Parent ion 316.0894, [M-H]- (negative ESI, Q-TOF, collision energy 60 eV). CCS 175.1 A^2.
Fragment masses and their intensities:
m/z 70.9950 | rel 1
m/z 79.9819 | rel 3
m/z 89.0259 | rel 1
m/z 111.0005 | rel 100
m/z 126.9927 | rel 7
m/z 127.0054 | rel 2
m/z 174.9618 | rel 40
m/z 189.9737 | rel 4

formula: C13H20ClN3O2S
smiles: CN1CCN(C)C(CNS(=O)(=O)c2ccc(Cl)cc2)C1
